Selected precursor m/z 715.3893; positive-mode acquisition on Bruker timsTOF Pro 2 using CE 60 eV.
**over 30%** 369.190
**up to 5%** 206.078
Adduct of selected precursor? [2M+Na]+
Anyone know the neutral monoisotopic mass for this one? 346.2005
Neutral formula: C18H26N4O3
What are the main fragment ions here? 369.190 C18H26N4NaO3+
How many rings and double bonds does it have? 8
